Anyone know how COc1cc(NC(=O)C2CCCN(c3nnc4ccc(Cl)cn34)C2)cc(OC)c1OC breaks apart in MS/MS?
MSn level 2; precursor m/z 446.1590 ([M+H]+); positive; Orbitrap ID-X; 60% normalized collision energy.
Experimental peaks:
high [above 30% of base peak]: 67.054 [C5H7+] 94.065 [C6H8N+] 127.006 170.012 263.070 [C12H12ClN4O+]
mid [5-30%]: 42.034 [C2H4N+] 53.039 [C4H5+] 220.064 [C11H11ClN3+]
